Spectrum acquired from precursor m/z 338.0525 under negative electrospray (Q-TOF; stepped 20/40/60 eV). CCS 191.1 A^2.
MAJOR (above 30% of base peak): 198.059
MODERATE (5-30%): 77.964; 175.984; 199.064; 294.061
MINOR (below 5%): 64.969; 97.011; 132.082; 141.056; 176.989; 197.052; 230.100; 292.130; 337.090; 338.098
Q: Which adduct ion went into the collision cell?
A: [M-H]-
Q: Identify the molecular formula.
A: C15H17NO4S2
Q: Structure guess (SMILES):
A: Cc1ccc(S(=O)(=O)NCCc2ccc(CC(=O)O)cc2)s1
